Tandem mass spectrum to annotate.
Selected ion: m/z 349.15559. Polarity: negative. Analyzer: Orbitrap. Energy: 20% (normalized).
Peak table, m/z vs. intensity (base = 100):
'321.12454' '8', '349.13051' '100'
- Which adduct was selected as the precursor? [M+Cl]-
- What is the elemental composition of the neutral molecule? C16H22N6O
- SMILES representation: Cc1ccccc1NC(=O)Nc1cnc(N(C)C)nc1N(C)C
